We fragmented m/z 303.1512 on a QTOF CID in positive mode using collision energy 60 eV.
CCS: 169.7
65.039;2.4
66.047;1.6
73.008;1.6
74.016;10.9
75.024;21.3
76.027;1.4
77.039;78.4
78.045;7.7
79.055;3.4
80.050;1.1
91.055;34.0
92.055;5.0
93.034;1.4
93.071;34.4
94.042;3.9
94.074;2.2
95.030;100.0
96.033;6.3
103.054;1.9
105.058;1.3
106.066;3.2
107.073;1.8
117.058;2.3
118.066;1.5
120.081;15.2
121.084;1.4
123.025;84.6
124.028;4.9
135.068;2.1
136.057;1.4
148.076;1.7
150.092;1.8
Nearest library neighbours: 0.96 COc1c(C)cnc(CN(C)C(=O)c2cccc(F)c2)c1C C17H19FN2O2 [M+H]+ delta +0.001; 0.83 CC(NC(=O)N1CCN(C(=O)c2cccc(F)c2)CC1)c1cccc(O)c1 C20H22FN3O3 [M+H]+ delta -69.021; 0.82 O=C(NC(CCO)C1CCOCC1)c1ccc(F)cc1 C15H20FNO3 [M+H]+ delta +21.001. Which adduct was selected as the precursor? [M+H]+. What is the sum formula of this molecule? C17H19FN2O2. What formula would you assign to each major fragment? 123.025 C7H4FO+, 106.066 C7H8N+, 95.030 C6H4F+. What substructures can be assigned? amide, methoxy, benzene ring, pyridine, aryl fluoride. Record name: 2-fluoro-N-[(4-methoxy-3,5-dimethylpyridin-2-yl)methyl]-N-methylbenzamide. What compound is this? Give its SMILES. c1(C)c(CN(C)C(=O)c2ccccc2F)ncc(C)c1OC.
